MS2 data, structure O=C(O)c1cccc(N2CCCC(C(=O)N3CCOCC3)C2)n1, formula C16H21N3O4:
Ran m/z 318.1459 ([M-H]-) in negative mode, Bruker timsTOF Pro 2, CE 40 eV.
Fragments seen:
peak_mz = np.array([85.0289,86.0609,93.0462,99.0452,119.0614,131.0614,133.0774,154.0878,159.0567,161.1086,168.1031,177.0671,187.0871,205.0982,274.1563,318.1460])
rel = np.array([4,4,6,100,2,5,18,4,12,30,23,37,6,29,6,4])
